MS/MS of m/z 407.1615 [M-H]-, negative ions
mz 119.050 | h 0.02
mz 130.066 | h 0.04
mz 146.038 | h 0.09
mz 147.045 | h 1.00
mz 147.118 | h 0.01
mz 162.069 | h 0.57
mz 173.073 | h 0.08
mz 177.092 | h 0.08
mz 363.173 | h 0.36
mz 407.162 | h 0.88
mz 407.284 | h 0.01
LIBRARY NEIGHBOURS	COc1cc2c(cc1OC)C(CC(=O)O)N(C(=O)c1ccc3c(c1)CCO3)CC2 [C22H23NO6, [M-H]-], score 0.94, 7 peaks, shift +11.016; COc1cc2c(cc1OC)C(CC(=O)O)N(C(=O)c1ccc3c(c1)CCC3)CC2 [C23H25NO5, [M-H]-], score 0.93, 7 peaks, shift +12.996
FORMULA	C23H24N2O5
FRAGMENTS	363.173 C22H23N2O3-; 162.069 C10H10O2-; 147.045 C9H7O2-
RDBE	13
SMILES	COc1cc2c(cc1OC)C(CC(=O)O)N(C(=O)c1cn(C)c3ccccc13)CC2
NAME	2-[6,7-dimethoxy-2-(1-methyl-1H-indole-3-carbonyl)-1,2,3,4-tetrahydroisoquinolin-1-yl]acetic acid
INSTRUMENT	Bruker timsTOF Pro 2
COLLISION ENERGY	stepped 20/40/60 eV
CCS	203.0
